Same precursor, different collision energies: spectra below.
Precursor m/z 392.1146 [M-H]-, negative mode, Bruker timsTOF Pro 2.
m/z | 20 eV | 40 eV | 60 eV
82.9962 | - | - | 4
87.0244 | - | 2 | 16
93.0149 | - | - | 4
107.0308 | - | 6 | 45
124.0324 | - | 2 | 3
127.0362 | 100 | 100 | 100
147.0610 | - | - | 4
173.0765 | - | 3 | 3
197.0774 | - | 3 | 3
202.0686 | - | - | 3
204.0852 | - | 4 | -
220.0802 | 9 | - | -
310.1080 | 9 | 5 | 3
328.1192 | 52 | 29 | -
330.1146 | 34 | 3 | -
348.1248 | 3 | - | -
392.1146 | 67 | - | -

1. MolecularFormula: C20H21F2NO3S
2. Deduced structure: O=C(O)c1sccc1CN1C2CCC1CC(O)(Cc1ccc(F)cc1F)C2
